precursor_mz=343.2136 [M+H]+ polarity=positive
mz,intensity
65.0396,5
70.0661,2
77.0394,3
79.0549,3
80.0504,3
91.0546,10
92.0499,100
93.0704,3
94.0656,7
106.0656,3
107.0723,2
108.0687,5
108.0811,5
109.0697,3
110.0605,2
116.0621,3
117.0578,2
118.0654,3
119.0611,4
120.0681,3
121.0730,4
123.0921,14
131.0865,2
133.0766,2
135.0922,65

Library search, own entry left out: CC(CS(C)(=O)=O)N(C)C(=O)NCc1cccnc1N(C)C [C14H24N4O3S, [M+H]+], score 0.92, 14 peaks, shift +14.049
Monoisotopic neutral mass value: 342.2056
MolecularFormula: C19H26N4O2
Product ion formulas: 135.0922 C8H11N2+, 123.0921 C7H11N2+, 92.0499 C6H6N+
Can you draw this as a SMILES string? CCc1ccc(C2CCCN2C(=O)NCc2cccnc2N(C)C)o1
MS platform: Bruker timsTOF Pro 2
CE: 60 eV
Collision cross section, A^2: 184.7
